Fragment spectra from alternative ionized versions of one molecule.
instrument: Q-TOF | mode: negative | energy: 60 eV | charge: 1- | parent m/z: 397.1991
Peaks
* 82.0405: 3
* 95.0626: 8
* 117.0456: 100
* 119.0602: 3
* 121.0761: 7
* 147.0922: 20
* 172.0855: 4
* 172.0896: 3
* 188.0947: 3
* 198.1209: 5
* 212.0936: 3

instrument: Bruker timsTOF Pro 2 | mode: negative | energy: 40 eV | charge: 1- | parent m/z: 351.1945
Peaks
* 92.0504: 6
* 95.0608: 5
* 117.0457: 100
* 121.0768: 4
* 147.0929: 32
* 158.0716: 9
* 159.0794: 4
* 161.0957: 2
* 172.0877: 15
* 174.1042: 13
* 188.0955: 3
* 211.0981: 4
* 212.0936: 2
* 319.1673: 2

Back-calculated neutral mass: 352.2009 from 397.1991 as [M+HCOO]-; 352.2018 from 351.1945 as [M-H]-.
{"formula": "C19H24N6O", "fragments": "from the [M+HCOO]- precursor, 172.0896 C10H10N3-, 147.0922 C9H11N2-, 121.0761 C7H9N2-, 117.0456 C7H5N2-, 95.0626 C5H7N2-", "smiles": "COC1CC(c2nc(C)c(C)[nH]2)N(Cc2ncnn2-c2ccccc2)C1", "name": "5-{[(2S,4R)-2-(4,5-dimethyl-1H-imidazol-2-yl)-4-methoxypyrrolidin-1-yl]methyl}-1-phenyl-1H-1,2,4-triazole"}
